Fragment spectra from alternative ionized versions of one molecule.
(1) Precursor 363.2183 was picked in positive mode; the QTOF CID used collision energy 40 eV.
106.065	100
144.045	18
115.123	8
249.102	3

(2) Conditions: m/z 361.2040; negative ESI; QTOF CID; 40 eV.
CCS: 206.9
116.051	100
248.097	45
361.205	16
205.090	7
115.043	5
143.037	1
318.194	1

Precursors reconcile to 362.2110 from 363.2183 as [M+H]+; 362.2113 from 361.2040 as [M-H]-.
Question: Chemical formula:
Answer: C22H26N4O
Question: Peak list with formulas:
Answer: from the [M+H]+ precursor, 249.102 C16H13N2O+; 144.045 C9H6NO+; 115.123 C6H15N2+; 106.065 C7H8N+
Question: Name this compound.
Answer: N-{4-[(4-ethylpiperazin-1-yl)methyl]phenyl}-1H-indole-2-carboxamide
Question: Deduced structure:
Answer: CCN1CCN(Cc2ccc(NC(=O)c3cc4ccccc4[nH]3)cc2)CC1
